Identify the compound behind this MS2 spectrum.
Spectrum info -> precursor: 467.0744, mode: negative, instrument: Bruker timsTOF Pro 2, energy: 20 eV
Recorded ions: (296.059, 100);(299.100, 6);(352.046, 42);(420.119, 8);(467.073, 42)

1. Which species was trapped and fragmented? [M+HCOO]-
2. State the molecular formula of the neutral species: C19H14ClF3N4O2
3. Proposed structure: C(=O)(c1ccc2ncn(-c3ccc(Cl)cc3)c2c1)N1CC(=O)N(CC(F)(F)F)C1
4. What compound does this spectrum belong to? 1-[1-(4-chlorophenyl)-1H-1,3-benzodiazole-6-carbonyl]-3-(2,2,2-trifluoroethyl)imidazolidin-4-one
